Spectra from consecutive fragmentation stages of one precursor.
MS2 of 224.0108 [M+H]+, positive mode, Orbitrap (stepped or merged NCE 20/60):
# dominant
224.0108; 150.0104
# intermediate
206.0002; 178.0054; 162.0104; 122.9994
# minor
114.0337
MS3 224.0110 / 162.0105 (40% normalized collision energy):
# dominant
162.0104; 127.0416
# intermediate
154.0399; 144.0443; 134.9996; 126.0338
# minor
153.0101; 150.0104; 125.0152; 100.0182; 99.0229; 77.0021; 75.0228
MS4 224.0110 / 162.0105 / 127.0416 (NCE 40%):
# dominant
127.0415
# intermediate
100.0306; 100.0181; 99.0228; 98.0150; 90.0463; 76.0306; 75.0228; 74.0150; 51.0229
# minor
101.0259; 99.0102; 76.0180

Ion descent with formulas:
C10H7ClNO3+, minus CH2O3 gives C9H5ClN+, minus Cl gives C9H5N+
What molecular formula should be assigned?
C10H6ClNO3
Name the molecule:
6-Chloro-4-hydroxyquinoline-3-carboxylic acid
Can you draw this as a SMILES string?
C(=O)(O)c1c[nH]c2ccc(Cl)cc2c1=O
